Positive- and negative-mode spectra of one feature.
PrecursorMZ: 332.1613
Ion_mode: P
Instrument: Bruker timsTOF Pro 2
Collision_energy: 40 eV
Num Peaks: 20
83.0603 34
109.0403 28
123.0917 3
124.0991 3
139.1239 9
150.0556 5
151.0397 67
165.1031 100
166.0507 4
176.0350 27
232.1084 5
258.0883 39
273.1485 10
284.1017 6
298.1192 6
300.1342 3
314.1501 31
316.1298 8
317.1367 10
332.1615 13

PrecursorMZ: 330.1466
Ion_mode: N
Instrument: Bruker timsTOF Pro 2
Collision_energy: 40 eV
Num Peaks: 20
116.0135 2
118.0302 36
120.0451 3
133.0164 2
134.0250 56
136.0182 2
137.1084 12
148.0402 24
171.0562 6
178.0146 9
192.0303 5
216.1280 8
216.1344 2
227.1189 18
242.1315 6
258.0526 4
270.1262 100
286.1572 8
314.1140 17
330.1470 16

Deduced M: 331.1540 from 332.1613 as [M+H]+, 331.1539 from 330.1466 as [M-H]-.
FORMULA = C17H21N3O4
FRAGMENTS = from the [M-H]- precursor, 314.1140 C16H16N3O4-, 270.1262 C15H16N3O2-, 148.0402 C8H6NO2-, 134.0250 C7H4NO2-, 118.0302 C7H4NO-
SMILES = COc1cc(NC(=O)c2cc(C(C)(C)C)nn2C)ccc1C(=O)O
